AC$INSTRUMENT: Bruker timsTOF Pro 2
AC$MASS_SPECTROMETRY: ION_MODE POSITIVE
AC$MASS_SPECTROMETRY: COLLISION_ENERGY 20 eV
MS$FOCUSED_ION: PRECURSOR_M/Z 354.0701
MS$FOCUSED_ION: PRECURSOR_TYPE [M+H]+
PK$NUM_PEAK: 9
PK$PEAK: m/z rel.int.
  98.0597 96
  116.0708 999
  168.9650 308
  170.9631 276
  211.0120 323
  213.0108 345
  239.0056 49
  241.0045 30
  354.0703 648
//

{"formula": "C16H20BrNO3", "smiles": "CCC(Cc1ccccc1Br)C(=O)N1CCC(C(=O)O)C1", "name": "1-{2-[(2-bromophenyl)methyl]butanoyl}pyrrolidine-3-carboxylic acid"}
